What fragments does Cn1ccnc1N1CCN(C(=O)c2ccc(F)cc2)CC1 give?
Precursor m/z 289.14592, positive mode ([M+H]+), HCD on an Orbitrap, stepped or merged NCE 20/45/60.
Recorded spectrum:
strong (>30%): 123.02356 [C7H4FO+] 289.14598 [C15H18FN4O+]
medium (5-30%): 113.03933 123.03442
weak (<5%): 271.13545 [C15H16FN4+]
